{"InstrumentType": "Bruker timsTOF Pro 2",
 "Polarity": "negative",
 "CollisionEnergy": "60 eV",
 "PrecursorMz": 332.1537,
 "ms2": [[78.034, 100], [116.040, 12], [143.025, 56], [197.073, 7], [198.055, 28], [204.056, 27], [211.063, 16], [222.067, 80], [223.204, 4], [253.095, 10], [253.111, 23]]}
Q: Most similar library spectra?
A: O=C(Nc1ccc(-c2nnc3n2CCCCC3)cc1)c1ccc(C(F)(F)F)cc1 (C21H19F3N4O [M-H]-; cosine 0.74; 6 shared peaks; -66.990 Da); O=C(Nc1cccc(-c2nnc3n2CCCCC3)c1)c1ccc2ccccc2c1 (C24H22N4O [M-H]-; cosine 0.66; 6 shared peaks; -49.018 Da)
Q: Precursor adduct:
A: [M-H]-
Q: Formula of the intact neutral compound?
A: C19H19N5O
Q: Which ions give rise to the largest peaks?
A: 253.111 C14H13N4O-, 222.067 C13H8N3O-, 211.063 C11H7N4O-, 198.055 C10H6N4O-, 197.073 C12H9N2O-, 78.034 C5H4N-
Q: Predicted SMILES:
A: O=C(Nc1ccc(-c2nnc3n2CCCCC3)cc1)c1cccnc1
